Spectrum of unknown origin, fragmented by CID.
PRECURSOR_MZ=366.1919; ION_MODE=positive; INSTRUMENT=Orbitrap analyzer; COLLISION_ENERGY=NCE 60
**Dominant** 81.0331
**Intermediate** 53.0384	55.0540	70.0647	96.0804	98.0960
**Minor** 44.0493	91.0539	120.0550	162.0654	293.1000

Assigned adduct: [M+H]+. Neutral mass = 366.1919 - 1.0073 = 365.1846 Da.
How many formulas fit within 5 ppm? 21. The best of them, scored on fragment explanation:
C20H23N5O2 -1.5 ppm, 99%
C11H25FN9O2P -1.8 ppm, 99%
C15H23F4N5O +2.1 ppm, 99%
C17H24FN5O3 -4.6 ppm, 99%
Equal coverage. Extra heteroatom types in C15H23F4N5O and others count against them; C20H23N5O2 stands (-1.5 ppm, RDBE 12).
Identify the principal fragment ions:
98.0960 C6H12N+, loss of C14H12N4O2
96.0804 C6H10N+, loss of C14H14N4O2
81.0331 C5H5O+, loss of C15H19N5O
70.0647 C4H8N+, loss of C16H16N4O2
55.0540 C4H7+, loss of C16H17N5O2
53.0384 C4H5+, loss of C16H19N5O2
The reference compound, c1cc(C(=O)N(Cc2ccco2)C2CCN(C)CC2)nc(-n2cccn2)c1, has the formula C20H23N5O2.
